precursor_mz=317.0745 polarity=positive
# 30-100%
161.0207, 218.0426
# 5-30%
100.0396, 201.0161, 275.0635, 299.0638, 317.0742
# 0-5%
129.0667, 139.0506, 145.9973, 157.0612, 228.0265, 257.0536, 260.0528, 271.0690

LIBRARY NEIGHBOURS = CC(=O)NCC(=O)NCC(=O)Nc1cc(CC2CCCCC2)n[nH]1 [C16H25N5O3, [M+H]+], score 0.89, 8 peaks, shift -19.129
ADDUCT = [M+H]+
NEUTRAL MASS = 316.0664
FORMULA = C11H16N4O3S2
FRAGMENTS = 299.0638 C11H15N4O2S2+; 275.0635 C9H15N4O2S2+; 218.0426 C7H12N3OS2+; 201.0161 C7H9N2OS2+; 161.0207 C5H9N2S2+; 157.0612 C6H9N2O3+; 100.0396 C4H6NO2+
SMILES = CSc1sc(NC(=O)CNC(=O)CNC(C)=O)nc1C
INSTRUMENT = Bruker timsTOF Pro 2
COLLISION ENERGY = 20 eV
CCS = 167.7
